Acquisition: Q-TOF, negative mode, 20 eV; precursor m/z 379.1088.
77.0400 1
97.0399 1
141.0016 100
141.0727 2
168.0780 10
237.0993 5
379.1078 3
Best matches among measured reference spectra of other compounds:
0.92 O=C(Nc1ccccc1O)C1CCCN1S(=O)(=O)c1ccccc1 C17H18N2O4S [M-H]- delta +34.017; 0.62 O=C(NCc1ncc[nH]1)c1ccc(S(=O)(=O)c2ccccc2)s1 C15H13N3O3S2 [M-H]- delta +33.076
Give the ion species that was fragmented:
[M-H]-
Suggest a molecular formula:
C16H20N4O5S
Exercise: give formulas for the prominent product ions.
237.0993 C10H13N4O3-, 168.0780 C7H10N3O2-, 141.0016 C6H5O2S-
Tentative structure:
CN(CC(=O)N(C)CC(=O)Nc1cc(C)on1)S(=O)(=O)c1ccccc1
